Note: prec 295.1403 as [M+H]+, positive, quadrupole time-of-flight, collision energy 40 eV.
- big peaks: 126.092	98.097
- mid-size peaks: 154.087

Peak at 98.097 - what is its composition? C6H12N+. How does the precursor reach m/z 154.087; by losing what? C5H7N3O2. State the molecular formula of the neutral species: C13H18N4O4. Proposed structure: O=C(O)Cn1ccc(NC(=O)CN2CCCCCC2=O)n1. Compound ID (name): 2-{3-[2-(2-oxoazepan-1-yl)acetamido]-1H-pyrazol-1-yl}acetic acid.
